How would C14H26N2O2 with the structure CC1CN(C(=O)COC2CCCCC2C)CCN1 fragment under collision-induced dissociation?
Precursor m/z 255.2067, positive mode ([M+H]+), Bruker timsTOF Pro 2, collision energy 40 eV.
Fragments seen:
71.058   60
72.081   140
84.079   90
97.103   77
98.107   39
99.092   24
101.109   294
102.055   1000
109.102   60
116.070   88
141.101   48
142.085   319
143.081   78
159.113   155
